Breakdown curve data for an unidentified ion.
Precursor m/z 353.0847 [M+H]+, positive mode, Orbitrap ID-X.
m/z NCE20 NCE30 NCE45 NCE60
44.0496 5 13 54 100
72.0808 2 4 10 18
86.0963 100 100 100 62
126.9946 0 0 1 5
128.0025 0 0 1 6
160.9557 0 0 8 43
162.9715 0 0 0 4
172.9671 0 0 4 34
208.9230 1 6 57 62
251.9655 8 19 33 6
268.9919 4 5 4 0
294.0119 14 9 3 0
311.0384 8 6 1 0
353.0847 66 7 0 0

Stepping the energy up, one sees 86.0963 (C5H12N+) lose its lead to 44.0496 (C2H6N+).
1. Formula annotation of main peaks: 294.0119 C11H14Cl2NO2S+, 251.9655 C8H8Cl2NO2S+, 208.9230 C6H3Cl2O2S+, 86.0963 C5H12N+, 72.0808 C4H10N+, 44.0496 C2H6N+
2. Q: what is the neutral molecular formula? C14H22Cl2N2O2S
3. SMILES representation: CC(C)NCCN(C(C)C)S(=O)(=O)c1ccc(Cl)cc1Cl
